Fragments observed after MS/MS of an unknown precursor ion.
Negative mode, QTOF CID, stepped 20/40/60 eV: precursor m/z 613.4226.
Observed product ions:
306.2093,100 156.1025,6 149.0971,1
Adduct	[2M-H]-
Formula	C18H29NO3
Smiles	CC(C)=CC1C(C(=O)N2CCCC(CCC(=O)O)C2)C1(C)C
